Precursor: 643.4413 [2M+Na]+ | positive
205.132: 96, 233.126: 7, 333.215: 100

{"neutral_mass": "310.2256", "formula": "C17H30N2O3", "fragments": "333.215 C17H30N2NaO3+; 233.126 C11H18N2NaO2+; 205.132 C10H18N2NaO+", "smiles": "CCC(C)(C)C(O)C(=O)N1CCCC(C(=O)NCC2CC2)C1", "instrument": "Bruker timsTOF Pro 2", "collision_energy": "60 eV", "ccs": "253.1"}
